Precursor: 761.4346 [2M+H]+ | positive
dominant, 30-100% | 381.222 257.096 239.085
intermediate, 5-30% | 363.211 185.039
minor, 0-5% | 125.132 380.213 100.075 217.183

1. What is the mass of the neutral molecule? 380.2134
2. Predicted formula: C20H32N2O3S
3. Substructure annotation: alcohol, aniline nitrogen, sulfonamide, benzene ring, piperidine
4. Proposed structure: CC(C)C1CCCC(Nc2cccc(S(=O)(=O)N3CCC(O)CC3)c2)C1
5. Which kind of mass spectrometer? Bruker timsTOF Pro 2
6. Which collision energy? 40 eV
7. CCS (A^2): 280.7
